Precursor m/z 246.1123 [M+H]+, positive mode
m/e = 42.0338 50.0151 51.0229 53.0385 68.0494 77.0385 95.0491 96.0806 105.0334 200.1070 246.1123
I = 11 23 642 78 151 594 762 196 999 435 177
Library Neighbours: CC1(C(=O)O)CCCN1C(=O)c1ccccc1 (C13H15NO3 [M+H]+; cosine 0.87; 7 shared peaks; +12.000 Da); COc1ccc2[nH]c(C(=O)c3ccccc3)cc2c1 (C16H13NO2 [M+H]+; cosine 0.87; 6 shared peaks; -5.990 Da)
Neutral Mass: 245.1052
Candidate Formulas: C14H15NO3 (-0.7 ppm), C9H16ClN5O (+2.8 ppm), C7H15N7OS (-3.5 ppm), C9H18F3NOS (-4.5 ppm), C9H15F4NO2 (+4.6 ppm); 8 CHNOPSFCl formulas within 5 ppm
Formula: C14H15NO3
Fragments: 200.1070 C13H14NO+; 105.0334 C7H5O+; 96.0806 C6H10N+; 95.0491 C6H7O+; 77.0385 C6H5+; 68.0494 C4H6N+; 53.0385 C4H5+; 51.0229 C4H3+
Neutral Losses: CH2O2 (formic acid (or H2O + CO)) to 200.1070
Smiles: O=C(O)C1C2CCC(C2)N1C(=O)c1ccccc1
Instrument: Orbitrap ID-X, MSn scans merged into one pseudo-MS2
Collision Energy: merged NCE 20/30/40/60
